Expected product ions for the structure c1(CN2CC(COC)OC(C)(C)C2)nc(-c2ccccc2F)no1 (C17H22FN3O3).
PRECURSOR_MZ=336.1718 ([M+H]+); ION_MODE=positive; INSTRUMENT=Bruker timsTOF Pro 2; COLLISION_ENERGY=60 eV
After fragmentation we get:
70.065 / 10, 82.065 / 9, 84.045 / 9, 84.081 / 65, 85.089 / 35
87.044 / 9, 88.076 / 12, 96.081 / 11, 98.097 / 100, 112.076 / 10
114.092 / 15, 122.096 / 8, 127.100 / 13, 140.108 / 16, 172.134 / 49
CCS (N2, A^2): 176.5
